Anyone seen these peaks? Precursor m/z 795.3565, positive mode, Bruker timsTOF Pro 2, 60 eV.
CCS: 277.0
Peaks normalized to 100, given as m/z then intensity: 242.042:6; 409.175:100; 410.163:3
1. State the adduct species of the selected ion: [2M+Na]+
2. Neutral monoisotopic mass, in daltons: 386.1842
3. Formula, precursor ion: C42H52N4NaO10+
4. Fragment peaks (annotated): 242.042 C11H9NNaO4+
5. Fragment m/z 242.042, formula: C11H9NNaO4+
6. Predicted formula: C21H26N2O5
7. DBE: 10
8. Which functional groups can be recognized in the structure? ester, amide, imide, benzene ring
9. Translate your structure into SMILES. CC(OC(=O)c1cccc(N2C(=O)CCC2=O)c1)C(=O)NCC1CCCCC1
